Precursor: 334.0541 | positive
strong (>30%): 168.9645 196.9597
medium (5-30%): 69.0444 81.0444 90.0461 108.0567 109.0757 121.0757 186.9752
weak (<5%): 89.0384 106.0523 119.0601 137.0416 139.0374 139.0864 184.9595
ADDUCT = [M+H]+
FORMULA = C15H16BrN3O
FRAGMENTS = 196.9597 C8H6BrO+, 184.9595 C7H6BrO+, 168.9645 C7H6Br+, 121.0757 C7H9N2+, 109.0757 C6H9N2+, 90.0461 C7H6+, 81.0444 C4H5N2+, 69.0444 C3H5N2+
SMILES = Cc1c(Br)cccc1C(=O)N1CC(Cn2ccnc2)C1
INSTRUMENT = Orbitrap ID-X
COLLISION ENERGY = 60% (normalized)
